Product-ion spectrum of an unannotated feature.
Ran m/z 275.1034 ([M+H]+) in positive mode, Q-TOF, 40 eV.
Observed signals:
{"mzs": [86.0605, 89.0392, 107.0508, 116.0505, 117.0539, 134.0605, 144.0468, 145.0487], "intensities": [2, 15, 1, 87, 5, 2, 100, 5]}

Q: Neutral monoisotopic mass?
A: 274.0954
Q: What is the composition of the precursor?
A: C14H15N2O4+
Q: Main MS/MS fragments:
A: 116.0505 C8H6N+, 89.0392 C7H5+
Q: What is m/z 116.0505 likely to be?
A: C8H6N+
Q: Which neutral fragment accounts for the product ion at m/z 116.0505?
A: C6H9NO4
Q: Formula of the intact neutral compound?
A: C14H14N2O4
Q: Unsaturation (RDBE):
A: 9
Q: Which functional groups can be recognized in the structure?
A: carboxylic acid, amide, nitrile, benzene ring, morpholine
Q: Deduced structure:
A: N1(C(=O)c2cccc(CC#N)c2)CCOCC1C(=O)O
